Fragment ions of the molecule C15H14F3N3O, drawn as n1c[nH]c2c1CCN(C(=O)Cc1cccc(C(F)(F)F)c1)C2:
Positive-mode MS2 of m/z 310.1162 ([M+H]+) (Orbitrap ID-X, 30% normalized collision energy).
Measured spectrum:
peak_mz	height	ion
107.0600	1.00	C6H7N2+
124.0865	0.60	C6H10N3+
310.1167	0.49	C15H15F3N3O+
290.1111	0.18	C15H14F2N3O+
